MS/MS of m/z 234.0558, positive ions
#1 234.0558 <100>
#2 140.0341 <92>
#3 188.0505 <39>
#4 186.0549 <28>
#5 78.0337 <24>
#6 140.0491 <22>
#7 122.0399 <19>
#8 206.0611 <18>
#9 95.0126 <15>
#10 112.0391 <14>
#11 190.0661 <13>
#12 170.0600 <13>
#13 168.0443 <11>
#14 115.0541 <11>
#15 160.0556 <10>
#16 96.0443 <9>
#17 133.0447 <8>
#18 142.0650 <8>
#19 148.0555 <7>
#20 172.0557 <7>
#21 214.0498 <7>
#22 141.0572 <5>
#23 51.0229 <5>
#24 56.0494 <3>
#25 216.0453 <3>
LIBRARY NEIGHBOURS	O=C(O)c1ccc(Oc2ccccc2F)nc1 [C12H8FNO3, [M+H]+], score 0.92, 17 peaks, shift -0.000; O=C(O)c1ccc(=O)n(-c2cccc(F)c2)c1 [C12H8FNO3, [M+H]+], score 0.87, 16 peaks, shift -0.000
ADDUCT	[M+H]+
CANDIDATE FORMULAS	C10H10F3NS (-0.3 ppm), C9H13Cl2N3 (-0.6 ppm), C12H8FNO3 (-1.3 ppm), C5H14ClFN3O2P (-4.7 ppm); 9 CHNOPSFCl formulas within 5 ppm
FORMULA	C12H8FNO3
FRAGMENTS	206.0611 C11H9FNO2+; 190.0661 C11H9FNO+; 188.0505 C11H7FNO+; 186.0549 C11H8NO2+; 140.0491 C10H6N+; 140.0341 C6H6NO3+; 112.0391 C5H6NO2+; 78.0337 C5H4N+
NEUTRAL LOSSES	CO (carbon monoxide) to 206.0611; CO2 (carbon dioxide) to 190.0661; CH2O2 (formic acid (or H2O + CO)) to 188.0505
SMILES	O=C(O)c1ccc(=O)n(-c2ccccc2F)c1
INSTRUMENT	Orbitrap ID-X
COLLISION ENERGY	45% (normalized)
